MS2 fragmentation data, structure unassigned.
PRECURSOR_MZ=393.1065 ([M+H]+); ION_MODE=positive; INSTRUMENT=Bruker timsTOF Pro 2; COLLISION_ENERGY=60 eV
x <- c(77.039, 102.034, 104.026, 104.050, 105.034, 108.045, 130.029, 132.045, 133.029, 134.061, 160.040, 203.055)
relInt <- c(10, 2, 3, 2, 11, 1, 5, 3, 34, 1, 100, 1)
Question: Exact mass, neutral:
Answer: 392.0984
Question: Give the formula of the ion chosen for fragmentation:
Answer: C19H16F3N2O4+
Question: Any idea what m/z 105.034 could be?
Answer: C7H5O+
Question: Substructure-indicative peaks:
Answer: 105.034 = benzoyl; 77.039 = phenyl
Question: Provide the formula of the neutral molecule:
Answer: C19H15F3N2O4
Question: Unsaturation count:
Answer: 12
Question: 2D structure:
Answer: COc1ccccc1N(CC(F)(F)F)C(=O)CN1C(=O)c2ccccc2C1=O
